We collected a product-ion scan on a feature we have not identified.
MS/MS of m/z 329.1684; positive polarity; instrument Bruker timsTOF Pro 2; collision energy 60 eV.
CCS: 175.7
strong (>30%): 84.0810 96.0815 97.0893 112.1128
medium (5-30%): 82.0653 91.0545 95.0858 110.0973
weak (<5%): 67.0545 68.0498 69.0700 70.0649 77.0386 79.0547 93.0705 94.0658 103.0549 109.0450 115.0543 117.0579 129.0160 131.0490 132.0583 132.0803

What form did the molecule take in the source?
[M+H]+
Fragment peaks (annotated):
112.1128 C7H14N+; 97.0893 C6H11N+; 96.0815 C6H10N+; 95.0858 C7H11+; 84.0810 C5H10N+
Which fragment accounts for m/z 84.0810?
C5H10N+
Neutral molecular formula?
C16H22F2N2O3
Structure, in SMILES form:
CC(C)(O)C1CCCN1C(=O)NCCOc1ccc(F)cc1F
